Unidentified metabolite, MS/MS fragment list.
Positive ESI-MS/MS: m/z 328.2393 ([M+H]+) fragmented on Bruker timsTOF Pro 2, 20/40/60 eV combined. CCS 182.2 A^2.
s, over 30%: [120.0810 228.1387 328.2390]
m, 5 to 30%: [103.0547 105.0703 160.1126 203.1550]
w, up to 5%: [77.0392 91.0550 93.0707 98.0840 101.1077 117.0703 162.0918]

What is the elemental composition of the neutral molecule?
C20H29N3O
Annotation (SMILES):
CN1CCN(CC(NC(=O)CC2C=CCC2)c2ccccc2)CC1
